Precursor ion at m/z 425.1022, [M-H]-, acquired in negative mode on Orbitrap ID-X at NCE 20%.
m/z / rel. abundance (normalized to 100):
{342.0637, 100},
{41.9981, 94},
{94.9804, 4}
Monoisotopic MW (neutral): 426.1095
Precursor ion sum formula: C21H18ClN4O4-
Label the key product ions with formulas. 342.0637 C17H13ClN3O3-; 41.9981 CNO-
Annotate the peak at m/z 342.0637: C17H13ClN3O3-
What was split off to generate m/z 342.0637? C4H5NO
Informative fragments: 41.9981 = cyanate
Composition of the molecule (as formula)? C21H19ClN4O4
Count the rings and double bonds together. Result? 14
Can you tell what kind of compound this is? Quinolines and derivatives / Quinoline carboxamides
What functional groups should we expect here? amide, methoxy, urea, benzene ring, pyridine, aryl chloride
What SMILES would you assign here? COc1cc2nccc(Oc3ccc(NC(=O)NC4CC4)c(Cl)c3)c2cc1C(N)=O
Proposed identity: Lenvatinib
